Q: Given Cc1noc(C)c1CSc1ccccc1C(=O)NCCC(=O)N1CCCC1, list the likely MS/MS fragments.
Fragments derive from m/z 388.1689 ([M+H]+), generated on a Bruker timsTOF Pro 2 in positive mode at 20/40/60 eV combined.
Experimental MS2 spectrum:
strong (>30%): 68.050 72.081 110.061 126.092 279.117 317.096 388.169
medium (5-30%): 98.061 137.006 143.119 166.033 208.043
CCS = 180.8
